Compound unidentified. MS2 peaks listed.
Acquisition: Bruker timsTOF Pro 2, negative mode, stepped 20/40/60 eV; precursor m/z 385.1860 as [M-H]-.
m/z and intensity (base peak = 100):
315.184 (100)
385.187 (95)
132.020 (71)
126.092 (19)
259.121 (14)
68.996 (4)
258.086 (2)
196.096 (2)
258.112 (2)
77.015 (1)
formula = C18H25F3N4O2
smiles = n1(C(C)(C)C)cc(C#N)cc1NC(=O)N1CCC(C(C)(O)C(F)(F)F)CC1
